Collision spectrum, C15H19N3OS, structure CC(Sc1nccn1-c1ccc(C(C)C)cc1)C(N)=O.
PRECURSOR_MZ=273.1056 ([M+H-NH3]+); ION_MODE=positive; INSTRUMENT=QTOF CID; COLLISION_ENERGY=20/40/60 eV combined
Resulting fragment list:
s (>30%): [245.1108; 273.1065]
m (5-30%): [91.0537; 105.0702; 118.0646; 131.0858; 144.0813; 171.0915; 172.0991; 187.1237; 203.0636; 229.0778]
Collision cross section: 163.0
